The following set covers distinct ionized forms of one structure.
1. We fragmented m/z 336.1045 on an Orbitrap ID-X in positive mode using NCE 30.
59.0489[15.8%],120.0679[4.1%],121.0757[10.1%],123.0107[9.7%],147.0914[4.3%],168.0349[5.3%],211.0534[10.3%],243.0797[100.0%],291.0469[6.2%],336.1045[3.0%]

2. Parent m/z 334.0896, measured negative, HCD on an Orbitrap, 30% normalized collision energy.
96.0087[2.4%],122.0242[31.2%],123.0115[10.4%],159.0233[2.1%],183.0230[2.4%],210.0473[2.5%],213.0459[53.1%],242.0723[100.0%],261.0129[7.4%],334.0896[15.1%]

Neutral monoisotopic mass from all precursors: 335.0972 from 336.1045 as [M+H]+, 335.0969 from 334.0896 as [M-H]-.
MolecularFormula: C12H21N3O4S2. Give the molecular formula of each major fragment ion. from the [M+H]+ precursor, 291.0469 C10H15N2O4S2+; 168.0349 C7H8N2OS+; 123.0107 C3H7O3S+; 59.0489 C3H7O+. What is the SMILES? CN=S(=O)(c1ccc(NS(=O)(=O)CCOC)cc1)N(C)C. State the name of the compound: 4-(2-methoxyethanesulfonamido)-N,N,N-trimethylbenzene-1-sulfonoimidamide.
